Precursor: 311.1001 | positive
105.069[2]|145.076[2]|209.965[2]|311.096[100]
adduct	[M+H]+
formula	C15H13F3N2O2
rdbe	9
instrument	Orbitrap ID-X
collision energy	20% (normalized)
